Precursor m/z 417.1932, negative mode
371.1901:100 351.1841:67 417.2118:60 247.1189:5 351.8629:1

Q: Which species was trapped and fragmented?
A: [M+HCOO]-
Q: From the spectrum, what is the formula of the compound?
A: C20H25FN4O2
Q: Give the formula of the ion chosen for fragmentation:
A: C21H26FN4O4-
Q: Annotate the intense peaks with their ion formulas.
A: 371.1901 C20H24FN4O2-; 247.1189 C12H15N4O2-
Q: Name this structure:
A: 2-fluoro-N-{3-methyl-1-oxo-1-[4-(1H-pyrazol-5-yl)piperidin-1-yl]butan-2-yl}benzamide
Q: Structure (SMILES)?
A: CC(C)C(NC(=O)c1ccccc1F)C(=O)N1CCC(c2ccn[nH]2)CC1
Q: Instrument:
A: Bruker timsTOF Pro 2
Q: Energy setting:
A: 20 eV
Q: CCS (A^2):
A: 193.3
